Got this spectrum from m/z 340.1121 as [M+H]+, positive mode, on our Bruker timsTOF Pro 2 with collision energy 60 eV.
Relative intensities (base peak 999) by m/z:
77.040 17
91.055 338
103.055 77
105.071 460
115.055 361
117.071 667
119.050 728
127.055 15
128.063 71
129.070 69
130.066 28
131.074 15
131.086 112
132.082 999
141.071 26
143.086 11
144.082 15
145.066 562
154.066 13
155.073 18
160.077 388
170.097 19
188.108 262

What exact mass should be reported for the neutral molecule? 339.1041. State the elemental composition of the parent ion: C18H18N3O2S+. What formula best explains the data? C18H17N3O2S. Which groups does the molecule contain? tertiary amine; benzene ring; pyrrolidine; thiophene. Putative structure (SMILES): C1N(Cc2nc(-c3ccsc3)no2)CCC12OCc1ccccc12.
